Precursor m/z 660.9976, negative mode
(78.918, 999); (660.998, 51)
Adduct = [M-H]-
Formula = C25H14BrF11N2O2
Precursor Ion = C25H13BrF11N2O2-
Diagnostic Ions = 78.918 = bromide
Class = Benzene and substituted derivatives / Anilides
Smiles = CN(C(=O)c1ccccc1)c1cccc(C(=O)Nc2c(Br)cc(C(F)(C(F)(F)F)C(F)(F)F)cc2C(F)(F)F)c1F
Name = broflanilide
Instrument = Orbitrap ID-X
Collision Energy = NCE 20
